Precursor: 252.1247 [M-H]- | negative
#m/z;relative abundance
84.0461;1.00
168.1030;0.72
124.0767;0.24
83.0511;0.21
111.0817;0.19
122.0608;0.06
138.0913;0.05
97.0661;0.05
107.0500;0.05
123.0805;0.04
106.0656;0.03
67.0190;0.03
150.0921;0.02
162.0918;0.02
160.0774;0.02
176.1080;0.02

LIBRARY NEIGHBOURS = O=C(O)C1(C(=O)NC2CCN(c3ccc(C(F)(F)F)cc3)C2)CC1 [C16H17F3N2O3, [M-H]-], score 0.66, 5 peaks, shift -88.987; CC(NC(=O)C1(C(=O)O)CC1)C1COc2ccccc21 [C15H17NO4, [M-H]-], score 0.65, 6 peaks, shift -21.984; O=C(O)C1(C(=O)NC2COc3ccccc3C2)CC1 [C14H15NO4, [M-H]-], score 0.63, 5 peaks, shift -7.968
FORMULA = C13H19NO4
FRAGMENTS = 168.1030 C9H14NO2-, 138.0913 C8H12NO-, 124.0767 C7H10NO-, 122.0608 C7H8NO-, 111.0817 C7H11O-, 97.0661 C6H9O-, 84.0461 C4H6NO-, 83.0511 C5H7O-
SMILES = O=C(O)C1CC1C(=O)N(CC1CCOC1)C1CC1
INSTRUMENT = Bruker timsTOF Pro 2
COLLISION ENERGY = 40 eV
CCS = 159.4
